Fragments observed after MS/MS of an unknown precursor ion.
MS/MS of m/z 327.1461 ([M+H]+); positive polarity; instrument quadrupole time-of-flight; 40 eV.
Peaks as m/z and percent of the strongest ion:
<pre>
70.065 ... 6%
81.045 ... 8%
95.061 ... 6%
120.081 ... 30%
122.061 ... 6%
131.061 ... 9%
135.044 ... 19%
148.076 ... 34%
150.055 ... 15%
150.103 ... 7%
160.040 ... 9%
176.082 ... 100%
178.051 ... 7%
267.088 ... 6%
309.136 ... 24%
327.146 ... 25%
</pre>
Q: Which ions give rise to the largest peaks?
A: 309.136 C17H17N4O2+, 176.082 C9H10N3O+, 120.081 C8H10N+
Q: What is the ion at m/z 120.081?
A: C8H10N+
Q: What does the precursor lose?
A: H2O (water) to 309.136
Q: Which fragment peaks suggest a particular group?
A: 70.065 = pyrrolinium (proline/pyrrolidine immonium)
Q: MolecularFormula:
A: C17H18N4O3
Q: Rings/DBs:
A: 11
Q: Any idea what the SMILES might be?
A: Cc1cc(NC(=O)c2ccc(N3CCCC3)nn2)ccc1C(=O)O
